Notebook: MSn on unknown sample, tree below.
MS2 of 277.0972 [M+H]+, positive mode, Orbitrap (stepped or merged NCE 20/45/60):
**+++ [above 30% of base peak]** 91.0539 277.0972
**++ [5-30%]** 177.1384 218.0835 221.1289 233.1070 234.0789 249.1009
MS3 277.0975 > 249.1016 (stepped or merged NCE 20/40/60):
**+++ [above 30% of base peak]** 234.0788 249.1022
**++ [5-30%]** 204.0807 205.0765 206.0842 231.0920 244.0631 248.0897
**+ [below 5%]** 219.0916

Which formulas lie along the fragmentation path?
C17H13N2O2+ -(CO)-> C16H13N2O+
{"formula": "C17H12N2O2", "name": "Meisoindigo", "smiles": "Cn1c(O)c(C2=c3ccccc3=NC2=O)c2ccccc21"}
